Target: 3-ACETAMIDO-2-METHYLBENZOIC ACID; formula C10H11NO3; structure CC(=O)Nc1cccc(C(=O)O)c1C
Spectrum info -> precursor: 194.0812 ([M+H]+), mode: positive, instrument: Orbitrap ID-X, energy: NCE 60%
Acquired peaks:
{(43.0177, 0.18) (79.0538, 0.17) (91.0538, 0.18) (93.0569, 1.00) (95.0488, 0.08) (106.0647, 0.18) (108.0804, 0.16) (134.0596, 0.04)}
